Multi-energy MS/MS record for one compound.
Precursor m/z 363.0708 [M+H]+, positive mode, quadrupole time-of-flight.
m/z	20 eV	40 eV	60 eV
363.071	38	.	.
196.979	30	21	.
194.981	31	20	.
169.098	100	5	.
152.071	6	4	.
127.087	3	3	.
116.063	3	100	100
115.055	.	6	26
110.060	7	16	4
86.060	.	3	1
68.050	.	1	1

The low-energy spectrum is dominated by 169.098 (C8H13N2O2+), the high-energy spectrum by 116.063 (C9H8+).
- Assign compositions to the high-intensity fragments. 194.981 C9H8Br+; 169.098 C8H13N2O2+; 116.063 C9H8+; 115.055 C9H7+; 110.060 C6H8NO+
- Assigned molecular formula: C17H19BrN2O2
- Which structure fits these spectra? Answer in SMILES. Cc1noc(C)c1CCC(=O)NC1CCc2c(Br)cccc21
- Identify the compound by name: N-(4-bromo-2,3-dihydro-1H-inden-1-yl)-3-(3,5-dimethyl-1,2-oxazol-4-yl)propanamide
